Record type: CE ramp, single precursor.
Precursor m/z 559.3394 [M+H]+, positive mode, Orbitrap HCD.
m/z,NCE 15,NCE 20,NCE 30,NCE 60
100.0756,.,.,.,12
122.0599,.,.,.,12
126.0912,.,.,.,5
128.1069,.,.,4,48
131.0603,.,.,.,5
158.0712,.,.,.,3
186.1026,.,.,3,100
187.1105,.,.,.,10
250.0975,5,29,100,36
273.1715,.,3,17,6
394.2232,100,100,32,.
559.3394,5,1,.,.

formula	C32H42N6O3
smiles	Cc1ccc(CCCO)c(NCc2ccc3nc(NCCCN4CCOCC4)n(Cc4nc(C)ccc4O)c3c2)c1
